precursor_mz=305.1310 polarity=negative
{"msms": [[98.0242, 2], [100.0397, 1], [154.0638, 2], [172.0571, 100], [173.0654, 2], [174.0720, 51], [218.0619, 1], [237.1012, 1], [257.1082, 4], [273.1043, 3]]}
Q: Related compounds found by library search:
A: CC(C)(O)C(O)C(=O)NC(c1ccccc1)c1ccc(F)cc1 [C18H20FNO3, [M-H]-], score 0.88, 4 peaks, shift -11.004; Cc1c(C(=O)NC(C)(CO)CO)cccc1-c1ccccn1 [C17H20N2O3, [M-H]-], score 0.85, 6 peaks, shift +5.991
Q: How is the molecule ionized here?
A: [M-H]-
Q: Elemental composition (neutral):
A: C16H19FN2O3
Q: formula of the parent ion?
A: C16H18FN2O3-
Q: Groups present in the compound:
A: amide, alcohol, benzene ring, aryl fluoride
Q: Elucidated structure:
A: c1cc(F)ccc1-c1ccc(C(=O)NC(C)(CO)CO)n1C
Q: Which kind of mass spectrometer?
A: Bruker timsTOF Pro 2
Q: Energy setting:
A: 40 eV
Q: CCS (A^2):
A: 176.9
